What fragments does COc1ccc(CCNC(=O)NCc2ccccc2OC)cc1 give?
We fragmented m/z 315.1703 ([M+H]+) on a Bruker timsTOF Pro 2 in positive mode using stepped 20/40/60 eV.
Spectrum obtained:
65.039 4
77.039 3
91.055 87
93.070 8
105.070 2
121.065 100
135.081 7
190.087 2
